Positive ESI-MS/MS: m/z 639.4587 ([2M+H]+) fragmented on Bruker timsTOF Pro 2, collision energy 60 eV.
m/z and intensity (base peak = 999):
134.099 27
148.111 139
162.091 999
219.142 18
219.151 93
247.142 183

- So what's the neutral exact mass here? 319.2260
- Neutral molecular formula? C18H29N3O2
- rdbe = 6
- Structure, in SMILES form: CCN(CC(=O)NC(C)(C)C)C(=O)c1cccc(NC(C)C)c1
